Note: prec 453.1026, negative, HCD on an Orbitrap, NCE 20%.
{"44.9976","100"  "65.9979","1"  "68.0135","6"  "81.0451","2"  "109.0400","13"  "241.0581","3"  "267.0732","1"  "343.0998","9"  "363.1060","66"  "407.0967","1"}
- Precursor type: [M+HCOO]-
- How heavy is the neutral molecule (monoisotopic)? 408.1045
- Candidate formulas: C15H20Cl2F2N6O (+0.1 ppm), C16H23ClF5O2P (-0.1 ppm), C18H15F3N4O4 (-0.3 ppm), C19H20O10 (-3.1 ppm); 111 CHNOPSFCl formulas within 5 ppm
- Molecular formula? C18H15F3N4O4
- Precursor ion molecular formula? C19H16F3N4O6-
- Label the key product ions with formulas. 363.1060 C17H14F3N4O2-; 68.0135 C3H2NO-; 44.9976 CHO2-
- Assigned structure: O=C1C=CN(c2c(F)cc(N3CC(CNc4ccon4)OC3=O)c(F)c2F)CC1
- Name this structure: Contezolid
